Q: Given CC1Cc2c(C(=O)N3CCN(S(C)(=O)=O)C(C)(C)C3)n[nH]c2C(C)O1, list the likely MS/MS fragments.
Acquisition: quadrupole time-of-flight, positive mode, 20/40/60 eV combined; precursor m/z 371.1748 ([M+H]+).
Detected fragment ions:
|m/z|Height|
|---|---|
|67.0180|7|
|77.0387|5|
|80.0495|2|
|122.0277|5|
|135.0559|76|
|161.1079|6|
|179.0822|100|
|189.1023|2|
|193.1011|44|
|195.0975|3|
|233.1290|6|
|292.1894|7|
|371.1750|88|
CCS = 186.1
